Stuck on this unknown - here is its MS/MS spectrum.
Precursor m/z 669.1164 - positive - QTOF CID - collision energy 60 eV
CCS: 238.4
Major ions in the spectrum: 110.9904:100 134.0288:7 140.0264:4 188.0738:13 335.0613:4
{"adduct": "[2M+H]+", "formula": "C16H15ClN2O2S", "smiles": "CN(C(=O)c1ccsc1)C1CCN(c2ccccc2Cl)C1=O"}
